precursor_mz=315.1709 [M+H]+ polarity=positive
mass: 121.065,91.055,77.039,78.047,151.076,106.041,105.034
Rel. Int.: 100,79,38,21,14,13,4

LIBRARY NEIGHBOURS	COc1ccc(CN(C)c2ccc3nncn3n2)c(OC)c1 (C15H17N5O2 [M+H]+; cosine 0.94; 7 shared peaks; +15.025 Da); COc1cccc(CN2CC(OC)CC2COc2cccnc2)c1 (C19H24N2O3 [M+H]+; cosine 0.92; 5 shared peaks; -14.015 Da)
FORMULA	C18H22N2O3
NAME	3-[(2,4-dimethoxyphenyl)methyl]-1-(2-phenylethyl)urea
SMILES	COc1ccc(CNC(=O)NCCc2ccccc2)c(OC)c1
INSTRUMENT	Bruker timsTOF Pro 2
COLLISION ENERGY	60 eV
CCS	256.5
